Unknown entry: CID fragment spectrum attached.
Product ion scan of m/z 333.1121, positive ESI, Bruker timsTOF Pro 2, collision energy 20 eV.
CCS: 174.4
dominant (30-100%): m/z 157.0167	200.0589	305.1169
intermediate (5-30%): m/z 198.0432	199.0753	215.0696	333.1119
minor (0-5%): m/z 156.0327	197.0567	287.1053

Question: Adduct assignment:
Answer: [M+H]+
Question: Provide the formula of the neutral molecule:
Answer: C16H17ClN4O2
Question: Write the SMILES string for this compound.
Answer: Cc1c(Cl)c(C(=O)N2CCNC(=O)C2c2ccccc2)nn1C
